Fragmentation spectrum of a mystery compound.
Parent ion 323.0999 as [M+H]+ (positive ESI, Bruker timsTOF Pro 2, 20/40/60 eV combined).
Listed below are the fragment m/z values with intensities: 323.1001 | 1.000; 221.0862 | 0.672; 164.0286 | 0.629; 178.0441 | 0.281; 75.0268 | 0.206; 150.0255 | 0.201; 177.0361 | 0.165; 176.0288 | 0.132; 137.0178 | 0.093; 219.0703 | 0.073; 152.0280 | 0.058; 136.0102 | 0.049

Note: [M+H]+ assumed; M = 323.0999 - 1.0073 = 322.0926 Da.
Accurate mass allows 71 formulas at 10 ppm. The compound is C14H18N4OS2 (+1.3 ppm, 8 rings plus double bonds).
Peak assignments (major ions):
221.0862 C10H13N4S+, loss of C4H6OS
219.0703 C10H11N4S+, loss of C4H8OS
178.0441 C8H8N3S+, loss of C6H11NOS
176.0288 C8H6N3S+, loss of C6H13NOS
164.0286 C7H6N3S+, loss of C7H13NOS
137.0178 C6H5N2S+, loss of C8H14N2OS
75.0268 C3H7S+, loss of C11H12N4OS
Taken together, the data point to CSC(C)C(=O)N1CCN(c2nc3cccnc3s2)CC1 (C14H18N4OS2).
